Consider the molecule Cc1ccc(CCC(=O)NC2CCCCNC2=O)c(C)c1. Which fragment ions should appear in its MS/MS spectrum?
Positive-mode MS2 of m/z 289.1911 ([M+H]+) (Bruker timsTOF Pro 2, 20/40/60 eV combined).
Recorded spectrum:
S (>30%): 84.082, 119.086, 129.103
M (5-30%): 91.055, 133.102, 271.181
W (<5%): 112.076, 117.070, 160.113, 289.192
CCS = 167.1
